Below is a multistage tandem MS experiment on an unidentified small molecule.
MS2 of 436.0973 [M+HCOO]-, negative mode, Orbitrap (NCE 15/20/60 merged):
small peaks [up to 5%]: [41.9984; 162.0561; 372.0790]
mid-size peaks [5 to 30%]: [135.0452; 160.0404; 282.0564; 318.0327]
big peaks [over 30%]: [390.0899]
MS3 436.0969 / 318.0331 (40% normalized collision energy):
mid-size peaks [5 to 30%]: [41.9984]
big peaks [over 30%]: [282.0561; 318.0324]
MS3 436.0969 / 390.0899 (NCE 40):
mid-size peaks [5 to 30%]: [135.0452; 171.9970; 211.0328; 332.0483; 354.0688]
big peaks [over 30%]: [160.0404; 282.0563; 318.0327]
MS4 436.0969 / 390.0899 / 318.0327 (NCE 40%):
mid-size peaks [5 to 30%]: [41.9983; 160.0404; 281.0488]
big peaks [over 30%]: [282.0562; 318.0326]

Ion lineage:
C21H20ClFNO6-, minus C2H11FO4 gives C19H9ClNO2-
C21H20ClFNO6-, minus CH2O2 gives C20H18ClFNO4-, minus CH9FO2 gives C19H9ClNO2-
Composition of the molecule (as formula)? C20H19ClFNO4. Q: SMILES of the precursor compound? CC(=O)c1ccc2c(c1)C(NC(=O)c1ccc(F)c(Cl)c1)C(O)C(C)(C)O2. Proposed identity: Tonabersat.
